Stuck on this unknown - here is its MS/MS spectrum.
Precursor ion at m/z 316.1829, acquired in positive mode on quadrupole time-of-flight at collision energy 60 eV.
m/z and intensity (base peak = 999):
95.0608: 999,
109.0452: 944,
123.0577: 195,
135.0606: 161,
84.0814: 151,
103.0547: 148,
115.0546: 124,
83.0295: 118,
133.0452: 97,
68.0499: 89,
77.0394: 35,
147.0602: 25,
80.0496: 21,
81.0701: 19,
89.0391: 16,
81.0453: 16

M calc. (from [M+H]+): 316.1829 - 1.0073 = 315.1756 Da
23 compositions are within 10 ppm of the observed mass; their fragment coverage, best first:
C18H22FN3O +3.0 ppm, 94%
C11H19F2N9 +7.9 ppm, 94%
C15H23F2N3O2 -0.7 ppm, 92%
C15H26FN3OS -7.7 ppm, 86%
C16H27FNO2P -2.3 ppm, 60%
C18H22FN3O or C11H19F2N9? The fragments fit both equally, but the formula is C18H22FN3O (+3.0 ppm, RDBE 9).
Which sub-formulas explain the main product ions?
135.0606 C9H8F+, loss of C9H15N3O
133.0452 C9H6F+, loss of C9H17N3O
115.0546 C9H7+, loss of C9H16FN3O
109.0452 C7H6F+, loss of C11H17N3O; fluorobenzyl
103.0547 C8H7+, loss of C10H16FN3O
95.0608 C5H7N2+, loss of C13H16FNO
84.0814 C5H10N+, loss of C13H13FN2O
Fragment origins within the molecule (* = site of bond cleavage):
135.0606 *C(*)(C)Cc1cccc(F)c1
133.0452 *C(*)(C)Cc1cccc(F)c1
109.0452 *Cc1cccc(F)c1
95.0608 *Cc1cnn(C)c1
Answer: C18H22FN3O, n1cc(CC(=O)N2CCCC2(C)Cc2cccc(F)c2)cn1C
